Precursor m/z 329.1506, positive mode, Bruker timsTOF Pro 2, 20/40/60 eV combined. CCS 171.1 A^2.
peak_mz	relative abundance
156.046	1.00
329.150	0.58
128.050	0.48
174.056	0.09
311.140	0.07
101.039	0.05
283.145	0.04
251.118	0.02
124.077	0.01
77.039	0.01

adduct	[M+H]+
formula	C18H20N2O4
smiles	COCC1(C(=O)O)CCCN(C(=O)c2cccc3cccnc23)C1
name	3-(methoxymethyl)-1-(quinoline-8-carbonyl)piperidine-3-carboxylic acid
